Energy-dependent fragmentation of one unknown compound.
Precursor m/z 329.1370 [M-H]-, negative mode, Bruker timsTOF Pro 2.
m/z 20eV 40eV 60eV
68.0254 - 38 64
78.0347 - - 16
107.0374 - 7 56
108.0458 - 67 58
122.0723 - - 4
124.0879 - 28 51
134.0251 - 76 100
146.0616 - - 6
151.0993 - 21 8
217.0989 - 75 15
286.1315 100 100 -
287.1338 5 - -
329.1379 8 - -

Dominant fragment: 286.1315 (C14H16N5O2-) at low energy, 134.0251 (C7H4NO2-) at high energy.
Provide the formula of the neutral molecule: C15H18N6O3. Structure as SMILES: NC(=O)c1ncn(C2CCCN(C(=O)Cc3cncc(O)c3)C2)n1. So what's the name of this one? 1-{1-[2-(5-hydroxypyridin-3-yl)acetyl]piperidin-3-yl}-1H-1,2,4-triazole-3-carboxamide.
